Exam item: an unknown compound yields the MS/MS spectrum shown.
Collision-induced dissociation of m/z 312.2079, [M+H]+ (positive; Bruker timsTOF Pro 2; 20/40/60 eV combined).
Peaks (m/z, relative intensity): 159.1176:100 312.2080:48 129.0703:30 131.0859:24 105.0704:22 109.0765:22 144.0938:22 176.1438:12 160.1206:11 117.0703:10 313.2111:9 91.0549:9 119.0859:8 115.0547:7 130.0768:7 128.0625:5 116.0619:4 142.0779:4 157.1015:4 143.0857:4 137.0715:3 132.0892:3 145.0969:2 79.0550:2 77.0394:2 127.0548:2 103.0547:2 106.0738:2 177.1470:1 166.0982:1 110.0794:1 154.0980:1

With [M+H]+ as the ion type, we get M = 312.2079 - 1.0073 = 311.2006.
Accurate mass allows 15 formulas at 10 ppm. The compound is C19H25N3O (+2.8 ppm, 9 rings plus double bonds).
Candidate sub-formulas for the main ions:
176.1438 C12H18N+, loss of C7H8N2O
159.1176 C12H15+, loss of C7H11N3O
144.0938 C11H12+, loss of C8H14N3O
131.0859 C10H11+, loss of C9H15N3O
129.0703 C10H9+, loss of C9H17N3O
109.0765 C6H9N2+, loss of C13H17NO
105.0704 C8H9+, loss of C11H17N3O
Annotated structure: 2-(1-methyl-1H-pyrazol-4-yl)-1-(3,3,5-trimethyl-1,2,3,4-tetrahydroisoquinolin-2-yl)propan-1-one (C19H25N3O), N1(C(=O)C(C)c2cnn(C)c2)Cc2cccc(C)c2CC1(C)C
